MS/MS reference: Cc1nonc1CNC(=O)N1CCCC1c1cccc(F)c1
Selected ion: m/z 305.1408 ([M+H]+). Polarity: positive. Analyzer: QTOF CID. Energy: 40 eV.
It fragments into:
109.045:0.55 = C7H6F+
114.067:0.03 = C4H8N3O+
121.045:0.02 = C8H6F+
129.071:0.11
134.053:0.08 = C9H7F+
147.061:0.09 = C10H8F+
149.077:1.00 = C10H10F+
164.088:0.07 = C10H11FN+
192.083:0.03 = C11H11FNO+
CCS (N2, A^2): 166.7
